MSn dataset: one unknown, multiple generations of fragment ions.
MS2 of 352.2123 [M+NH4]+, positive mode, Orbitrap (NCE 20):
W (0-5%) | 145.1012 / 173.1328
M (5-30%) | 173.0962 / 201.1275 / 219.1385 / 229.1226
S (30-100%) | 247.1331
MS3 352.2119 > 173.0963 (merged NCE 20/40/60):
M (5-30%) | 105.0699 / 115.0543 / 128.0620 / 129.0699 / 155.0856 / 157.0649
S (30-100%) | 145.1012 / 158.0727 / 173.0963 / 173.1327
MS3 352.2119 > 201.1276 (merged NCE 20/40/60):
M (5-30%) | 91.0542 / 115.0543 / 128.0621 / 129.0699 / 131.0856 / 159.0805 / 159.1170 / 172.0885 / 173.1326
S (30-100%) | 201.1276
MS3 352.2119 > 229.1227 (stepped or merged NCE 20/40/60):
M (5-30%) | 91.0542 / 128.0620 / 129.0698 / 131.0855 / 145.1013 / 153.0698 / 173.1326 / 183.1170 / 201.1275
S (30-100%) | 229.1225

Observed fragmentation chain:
C19H30NO5+ -(C7H17NO4)-> C12H13O+
C19H30NO5+ -(C5H13NO4)-> C14H17O+
C19H30NO5+ -(C4H13NO3)-> C15H17O2+
1. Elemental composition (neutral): C19H26O5
2. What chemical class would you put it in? Lipids and lipid-like molecules > Prenol lipids > Terpene lactones
3. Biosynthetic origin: Terpenoids; Sesquiterpenoids; Pseudoguaiane sesquiterpenoids
4. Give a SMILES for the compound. CC(C)C(=O)OC1C2C(CC(C)C3C=CC(=O)C31C)OC(=O)C2C
5. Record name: Arnicolide C
6. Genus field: Centipeda
